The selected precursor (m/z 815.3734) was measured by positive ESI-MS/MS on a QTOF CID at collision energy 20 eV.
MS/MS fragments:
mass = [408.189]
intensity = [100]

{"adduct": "[2M+H]+", "formula": "C21H24F3N3O2", "fragments": "408.189 C21H25F3N3O2+"}
